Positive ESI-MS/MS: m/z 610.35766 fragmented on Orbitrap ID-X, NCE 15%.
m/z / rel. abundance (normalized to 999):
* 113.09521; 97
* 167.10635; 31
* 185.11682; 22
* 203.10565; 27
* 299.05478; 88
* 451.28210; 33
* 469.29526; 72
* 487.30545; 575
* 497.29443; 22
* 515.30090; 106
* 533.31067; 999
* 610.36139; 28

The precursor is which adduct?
[M+NH4]+
Which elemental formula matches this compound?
C32H48O10
Resolved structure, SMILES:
CC(=O)OC(C)(C)CCC(=O)C(C)(O)C1C(O)CC2(C)C3CC=C(C(C)(C)C(=O)O)C(CC(=O)O)C3(C)C(=O)CC12C
